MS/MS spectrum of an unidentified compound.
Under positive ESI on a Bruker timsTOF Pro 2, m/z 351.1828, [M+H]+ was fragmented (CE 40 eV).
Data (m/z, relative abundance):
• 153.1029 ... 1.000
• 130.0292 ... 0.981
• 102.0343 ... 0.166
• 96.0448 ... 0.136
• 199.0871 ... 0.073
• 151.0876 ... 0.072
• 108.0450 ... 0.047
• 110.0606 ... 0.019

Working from [M+H]+: M = 351.1828 - 1.0073 = 350.1755 Da.
The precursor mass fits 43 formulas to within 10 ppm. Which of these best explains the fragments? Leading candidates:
C17H23FN4O3 +0.3 ppm, 100%
C18H27N2O3P -1.2 ppm, 100%
C20H22N4O2 +3.6 ppm, 100%
C17H26N4O2S -6.1 ppm, 100%
C13H19FN10O +8.0 ppm, 100%
Tie-break: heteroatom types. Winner C20H22N4O2 (+3.6 ppm, RDBE 12); runner-up C17H23FN4O3 needs more element kinds.
Product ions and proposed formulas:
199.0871 C12H11N2O+, loss of C8H12N2O
153.1029 C8H13N2O+, loss of C12H10N2O
151.0876 C8H11N2O+, loss of C12H12N2O
130.0292 C8H4NO+, loss of C12H19N3O
108.0450 C6H6NO+, loss of C14H17N3O
102.0343 C7H4N+, loss of C13H19N3O2
96.0448 C5H6NO+, loss of C15H17N3O
These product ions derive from C1CN(C(=O)c2cccc(C#N)c2)CC1Oc1ccnc(CN(C)C)c1, molecular formula C20H22N4O2.
Isomers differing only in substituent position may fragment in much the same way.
